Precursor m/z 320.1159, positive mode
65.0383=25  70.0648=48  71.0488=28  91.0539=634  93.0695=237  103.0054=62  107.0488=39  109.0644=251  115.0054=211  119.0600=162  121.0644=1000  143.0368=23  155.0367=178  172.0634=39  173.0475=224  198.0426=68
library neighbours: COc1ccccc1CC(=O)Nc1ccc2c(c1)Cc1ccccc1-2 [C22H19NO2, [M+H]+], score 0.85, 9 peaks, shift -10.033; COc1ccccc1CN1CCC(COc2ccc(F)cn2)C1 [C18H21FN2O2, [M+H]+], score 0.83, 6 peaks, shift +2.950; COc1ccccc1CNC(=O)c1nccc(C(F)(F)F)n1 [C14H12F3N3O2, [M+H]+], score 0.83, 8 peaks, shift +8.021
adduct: [M+H]+
formula: C16H18ClN3O2
fragments: 121.0644 C8H9O+, 109.0644 C7H9O+, 91.0539 C7H7+
smiles: COc1ccccc1CC(=O)N1CC(Cn2cc(Cl)cn2)C1
instrument: Orbitrap ID-X
collision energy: NCE 60%
